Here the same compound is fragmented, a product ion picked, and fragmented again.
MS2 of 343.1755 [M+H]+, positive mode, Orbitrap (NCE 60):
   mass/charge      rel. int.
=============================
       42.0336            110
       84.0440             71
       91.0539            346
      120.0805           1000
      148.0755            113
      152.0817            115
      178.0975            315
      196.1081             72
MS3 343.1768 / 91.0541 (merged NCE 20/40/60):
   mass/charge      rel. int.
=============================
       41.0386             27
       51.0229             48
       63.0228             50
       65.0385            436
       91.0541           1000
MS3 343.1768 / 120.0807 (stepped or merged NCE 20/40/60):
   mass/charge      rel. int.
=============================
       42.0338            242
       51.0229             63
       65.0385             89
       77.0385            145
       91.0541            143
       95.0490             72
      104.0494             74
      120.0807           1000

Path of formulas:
C18H23N4O3+, minus C11H16N4O3 gives C7H7+
C18H23N4O3+, minus C10H13N3O3 gives C8H10N+
- Neutral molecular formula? C18H22N4O3
- Into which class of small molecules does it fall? Benzene and substituted derivatives / Anilides
- Name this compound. N-METHYL-2-[4-METHYL-2-(MORPHOLIN-4-YL)-6-OXO-1,6-DIHYDROPYRIMIDIN-1-YL]-N-PHENYLACETAMIDE
- Structure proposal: Cc1cc(=O)n(CC(=O)N(C)c2ccccc2)c(N2CCOCC2)n1
